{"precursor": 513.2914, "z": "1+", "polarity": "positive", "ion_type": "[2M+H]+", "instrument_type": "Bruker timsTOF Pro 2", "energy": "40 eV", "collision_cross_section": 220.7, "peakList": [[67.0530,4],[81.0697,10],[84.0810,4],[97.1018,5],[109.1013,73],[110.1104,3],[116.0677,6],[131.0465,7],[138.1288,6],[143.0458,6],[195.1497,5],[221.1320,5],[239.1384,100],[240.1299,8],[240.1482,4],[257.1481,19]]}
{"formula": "C12H20N2O4", "smiles": "CCCC1(O)CCN(C(=O)C2COC(=O)N2)CC1"}
